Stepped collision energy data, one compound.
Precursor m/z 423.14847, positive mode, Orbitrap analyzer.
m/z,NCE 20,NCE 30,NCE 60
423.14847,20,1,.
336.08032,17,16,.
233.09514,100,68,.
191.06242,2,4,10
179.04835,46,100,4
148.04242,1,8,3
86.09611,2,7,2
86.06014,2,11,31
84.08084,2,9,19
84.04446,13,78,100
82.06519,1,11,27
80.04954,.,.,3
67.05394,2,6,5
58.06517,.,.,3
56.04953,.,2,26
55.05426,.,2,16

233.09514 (C9H17N2O3S+) rules the low-energy spectrum, and 84.04446 (C4H6NO+) rules the high-energy one.
adduct: [M+H]+
fragments: 233.09514 C9H17N2O3S+, 191.06242 C10H8FN2O+, 179.04835 C5H11N2O3S+, 86.06014 C4H8NO+, 84.08084 C5H10N+, 84.04446 C4H6NO+, 82.06519 C5H8N+, 56.04953 C3H6N+
formula: C19H23FN4O4S
name: 4-{[3-({[6-(3-fluorophenyl)pyridazin-3-yl]oxy}methyl)pyrrolidin-1-yl]sulfonyl}morpholine
smiles: O=S(=O)(N1CCOCC1)N1CCC(COc2ccc(-c3cccc(F)c3)nn2)C1
